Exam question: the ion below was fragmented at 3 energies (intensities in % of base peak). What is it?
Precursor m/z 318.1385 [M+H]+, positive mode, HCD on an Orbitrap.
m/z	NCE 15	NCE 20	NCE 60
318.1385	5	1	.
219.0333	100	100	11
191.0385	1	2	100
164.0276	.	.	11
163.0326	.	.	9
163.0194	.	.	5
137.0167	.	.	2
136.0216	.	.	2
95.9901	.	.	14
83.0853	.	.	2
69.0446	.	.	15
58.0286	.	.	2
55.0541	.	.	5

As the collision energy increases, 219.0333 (C9H7N4OS+) gives way to 191.0385 (C8H7N4S+) as the dominant ion.
FRAGMENTS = 219.0333 C9H7N4OS+, 191.0385 C8H7N4S+, 164.0276 C7H6N3S+, 95.9901 C4H2NS+, 69.0446 C3H5N2+
FORMULA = C15H19N5OS
SMILES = O=C(CSc1ccc(-n2cccn2)nn1)NC1CCCCC1
